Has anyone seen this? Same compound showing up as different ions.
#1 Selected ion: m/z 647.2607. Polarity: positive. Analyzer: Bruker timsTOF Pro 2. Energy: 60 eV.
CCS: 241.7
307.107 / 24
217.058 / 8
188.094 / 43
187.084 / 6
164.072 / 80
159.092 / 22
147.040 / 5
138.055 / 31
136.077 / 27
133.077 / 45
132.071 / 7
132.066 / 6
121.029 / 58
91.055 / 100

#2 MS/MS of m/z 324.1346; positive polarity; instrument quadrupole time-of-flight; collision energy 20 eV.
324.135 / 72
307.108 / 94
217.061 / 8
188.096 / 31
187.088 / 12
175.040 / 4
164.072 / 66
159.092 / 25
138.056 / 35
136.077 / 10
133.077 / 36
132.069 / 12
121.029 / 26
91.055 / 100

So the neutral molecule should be 323.1267 from 647.2607 as [2M+H]+, 323.1273 from 324.1346 as [M+H]+.
Question: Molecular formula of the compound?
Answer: C18H17N3O3
Question: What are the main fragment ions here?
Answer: from the [2M+H]+ precursor, 164.072 C9H10NO2+, 138.055 C7H8NO2+, 133.077 C8H9N2+, 121.029 C7H5O2+, 91.055 C7H7+
Question: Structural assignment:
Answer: CC(Oc1ccc(C(N)=O)cc1)c1nc(Cc2ccccc2)no1
